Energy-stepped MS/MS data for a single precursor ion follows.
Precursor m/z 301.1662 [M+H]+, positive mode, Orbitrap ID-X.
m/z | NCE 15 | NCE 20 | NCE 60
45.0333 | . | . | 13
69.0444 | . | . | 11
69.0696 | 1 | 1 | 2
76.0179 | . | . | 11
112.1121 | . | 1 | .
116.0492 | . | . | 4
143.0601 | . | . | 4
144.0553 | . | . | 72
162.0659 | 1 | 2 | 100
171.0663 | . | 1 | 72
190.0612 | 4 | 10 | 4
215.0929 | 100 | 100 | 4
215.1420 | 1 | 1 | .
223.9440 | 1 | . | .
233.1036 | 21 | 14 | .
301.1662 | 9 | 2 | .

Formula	C16H20N4O2
Smiles	CCC1(C)COCCN1C(=O)c1cc(-n2cccn2)ccn1
